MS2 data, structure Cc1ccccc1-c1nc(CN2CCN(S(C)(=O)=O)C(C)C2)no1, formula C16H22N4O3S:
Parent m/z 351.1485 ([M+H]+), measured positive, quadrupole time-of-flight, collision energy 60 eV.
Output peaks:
191.0856  72
119.0498  20
112.0997  22 C6H12N2+
111.0923  100 C6H11N2+
97.0766  95 C5H9N2+
96.0688  16 C5H8N2+
91.0549  43 C7H7+
84.0817  79 C5H10N+
82.0660  28 C5H8N+
70.0662  61 C4H8N+
69.0458  15
68.0506  14 C4H6N+
CCS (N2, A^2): 182.8
